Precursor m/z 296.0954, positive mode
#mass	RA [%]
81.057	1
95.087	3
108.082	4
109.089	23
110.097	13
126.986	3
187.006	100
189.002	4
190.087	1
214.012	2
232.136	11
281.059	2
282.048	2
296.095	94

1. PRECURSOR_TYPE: [M+H-H2O]+
2. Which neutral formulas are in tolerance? C14H19NO5S (+0.9 ppm), C13H17FN3O3P (-1.5 ppm), C9H20ClN5O3S (+3.7 ppm); 46 CHNOPSFCl formulas within 10 ppm
3. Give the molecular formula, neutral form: C14H19NO5S
4. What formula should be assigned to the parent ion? C14H18NO4S+
5. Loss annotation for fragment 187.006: C7H11N
6. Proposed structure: Cc1oc(C)c(S(=O)(=O)N2CC3CCCC3C2)c1C(=O)O
7. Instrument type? Bruker timsTOF Pro 2
8. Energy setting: 20 eV
9. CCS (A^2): 158.9
